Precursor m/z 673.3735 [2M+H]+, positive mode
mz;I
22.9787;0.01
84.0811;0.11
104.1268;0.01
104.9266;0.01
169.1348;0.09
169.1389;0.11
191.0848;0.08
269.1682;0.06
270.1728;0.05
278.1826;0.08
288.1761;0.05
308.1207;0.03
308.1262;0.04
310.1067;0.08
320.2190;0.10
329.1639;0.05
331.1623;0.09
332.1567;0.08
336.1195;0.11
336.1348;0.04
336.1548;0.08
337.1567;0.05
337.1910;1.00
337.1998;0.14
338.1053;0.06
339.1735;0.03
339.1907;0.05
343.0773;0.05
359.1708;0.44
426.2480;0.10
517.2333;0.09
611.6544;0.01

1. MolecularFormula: C21H24N2O2
2. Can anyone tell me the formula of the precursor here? C42H49N4O4+
3. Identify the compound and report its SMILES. O=C(Cc1cccc2ccccc12)N1CCCN(C(=O)C2CC2)CC1
4. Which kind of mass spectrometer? Bruker timsTOF Pro 2
5. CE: 20/40/60 eV combined
6. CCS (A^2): 242.0
